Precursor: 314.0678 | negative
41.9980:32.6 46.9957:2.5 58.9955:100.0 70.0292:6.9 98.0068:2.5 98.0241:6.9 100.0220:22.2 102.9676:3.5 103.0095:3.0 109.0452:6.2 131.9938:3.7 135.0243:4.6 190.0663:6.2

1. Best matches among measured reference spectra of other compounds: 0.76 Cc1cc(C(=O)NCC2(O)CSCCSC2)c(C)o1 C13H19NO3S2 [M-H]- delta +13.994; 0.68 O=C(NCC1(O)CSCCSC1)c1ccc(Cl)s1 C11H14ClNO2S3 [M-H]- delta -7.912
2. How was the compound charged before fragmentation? [M-H]-
3. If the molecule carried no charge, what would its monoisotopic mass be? 315.0763
4. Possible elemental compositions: C8H15ClFN5O5 (+1.6 ppm), C8H14F5NO6 (+3.0 ppm), C14H15F2NO3S (+3.2 ppm), C14H18FNO2S2 (-3.9 ppm); 27 CHNOPSFCl formulas within 5 ppm
5. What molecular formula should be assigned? C14H18FNO2S2
6. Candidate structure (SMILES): O=C(Cc1ccc(F)cc1)NCC1(O)CSCCSC1
7. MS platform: Orbitrap ID-X
8. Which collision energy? NCE 60%
